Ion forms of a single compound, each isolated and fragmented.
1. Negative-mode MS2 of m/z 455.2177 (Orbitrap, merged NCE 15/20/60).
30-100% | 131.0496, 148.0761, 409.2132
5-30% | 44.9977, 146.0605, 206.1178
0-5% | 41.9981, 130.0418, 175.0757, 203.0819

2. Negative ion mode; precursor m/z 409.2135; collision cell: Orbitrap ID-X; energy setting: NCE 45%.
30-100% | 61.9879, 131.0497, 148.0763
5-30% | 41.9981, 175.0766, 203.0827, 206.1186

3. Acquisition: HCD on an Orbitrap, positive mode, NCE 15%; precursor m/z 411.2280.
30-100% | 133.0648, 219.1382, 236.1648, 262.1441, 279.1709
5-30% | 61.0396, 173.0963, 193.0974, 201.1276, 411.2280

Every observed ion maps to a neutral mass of 410.2195 from 455.2177 as [M+HCOO]-; 410.2208 from 409.2135 as [M-H]-; 410.2207 from 411.2280 as [M+H]+.
{"formula": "C24H30N2O4", "fragments": "from the [M-H]- precursor, 206.1186 C12H16NO2-; 175.0766 C11H11O2-; 148.0763 C9H10NO-; 131.0497 C9H7O-; 41.9981 CNO-", "smiles": "CCOc1ccc(C2(CNC(=O)NC3CCc4c(O)cccc43)CCOCC2)cc1"}
